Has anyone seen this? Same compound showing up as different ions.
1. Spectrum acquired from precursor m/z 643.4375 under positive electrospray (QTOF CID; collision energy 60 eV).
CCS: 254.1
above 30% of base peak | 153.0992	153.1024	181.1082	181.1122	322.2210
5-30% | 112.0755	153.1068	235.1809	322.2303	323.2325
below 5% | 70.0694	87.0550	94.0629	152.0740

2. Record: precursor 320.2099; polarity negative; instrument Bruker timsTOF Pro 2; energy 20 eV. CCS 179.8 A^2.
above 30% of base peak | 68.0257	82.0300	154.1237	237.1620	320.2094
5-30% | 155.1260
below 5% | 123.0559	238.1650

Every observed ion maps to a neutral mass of 321.2151 from 643.4375 as [2M+H]+, 321.2172 from 320.2099 as [M-H]-.
Which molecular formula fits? C16H27N5O2. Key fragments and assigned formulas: from the [2M+H]+ precursor, 235.1809 C14H23N2O+, 181.1082 C8H13N4O+, 153.1024 C8H13N2O+, 112.0755 C6H10NO+, 87.0550 C3H7N2O+. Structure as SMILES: CC1CCC(NC(=O)CN2CCC(O)(Cn3ccnn3)C2)CC1. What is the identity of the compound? 2-{3-hydroxy-3-[(1H-1,2,3-triazol-1-yl)methyl]pyrrolidin-1-yl}-N-(4-methylcyclohexyl)acetamide.
